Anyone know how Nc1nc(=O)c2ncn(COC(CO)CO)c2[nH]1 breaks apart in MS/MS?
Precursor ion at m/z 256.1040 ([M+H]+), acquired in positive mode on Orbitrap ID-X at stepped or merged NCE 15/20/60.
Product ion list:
strong (>30%): 152.0566 [C5H6N5O+] 153.0405
medium (5-30%): 110.0346 128.0452 135.0300 [C5H3N4O+]
weak (<5%): 57.0332 [C3H5O+] 256.1040 [C9H14N5O4+]
